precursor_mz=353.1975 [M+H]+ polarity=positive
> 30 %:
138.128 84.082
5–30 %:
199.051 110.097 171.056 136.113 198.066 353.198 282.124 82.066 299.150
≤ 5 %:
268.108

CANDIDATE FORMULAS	C20H24N4O2 (+0.8 ppm), C12H28N6O4S (+2.7 ppm), C15H24F4N4O (+4.5 ppm); 39 CHNOPSFCl formulas within 10 ppm
FORMULA	C20H24N4O2
RDBE	11
SMILES	O=C(NC1CCN(CC2CC2)CC1)c1cnc(Oc2ccccc2)cn1
NAME	N-[1-(cyclopropylmethyl)piperidin-4-yl]-5-phenoxypyrazine-2-carboxamide
INSTRUMENT	Bruker timsTOF Pro 2
COLLISION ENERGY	40 eV
CCS	192.4
